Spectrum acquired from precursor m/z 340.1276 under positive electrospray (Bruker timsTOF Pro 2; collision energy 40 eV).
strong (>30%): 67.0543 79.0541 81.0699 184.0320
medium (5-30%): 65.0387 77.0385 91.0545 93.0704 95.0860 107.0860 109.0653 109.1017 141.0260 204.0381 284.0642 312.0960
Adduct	[M+H]+
Neutral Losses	C2H4 (ethylene) to 312.0960
Formula	C16H16F3N3O2
Smiles	O=c1[nH]c(C(F)(F)F)ccc1-c1noc(C2(C3CCC3)CCC2)n1
